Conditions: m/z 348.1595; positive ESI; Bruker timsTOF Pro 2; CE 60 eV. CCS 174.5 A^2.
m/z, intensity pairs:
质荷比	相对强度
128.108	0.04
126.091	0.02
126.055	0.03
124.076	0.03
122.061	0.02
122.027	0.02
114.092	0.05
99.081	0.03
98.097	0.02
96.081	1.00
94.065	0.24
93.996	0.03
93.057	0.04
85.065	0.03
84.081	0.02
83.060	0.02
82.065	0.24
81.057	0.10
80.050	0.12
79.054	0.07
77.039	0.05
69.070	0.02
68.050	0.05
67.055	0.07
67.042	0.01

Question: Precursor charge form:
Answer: [M+H]+
Question: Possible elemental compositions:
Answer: C14H25N3O5S (+2.1 ppm), C10H24F2N5O4P (-3.4 ppm), C12H22ClF4N5 (+6.4 ppm), C10H18F5N7O (+8.4 ppm); 59 CHNOPSFCl formulas within 10 ppm
Question: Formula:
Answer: C14H25N3O5S
Question: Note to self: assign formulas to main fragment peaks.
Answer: 96.081 C6H10N+; 94.065 C6H8N+; 82.065 C5H8N+
Question: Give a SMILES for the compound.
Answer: CCN(CC(C)C#N)S(=O)(=O)N1CCC(COC)(C(=O)O)CC1
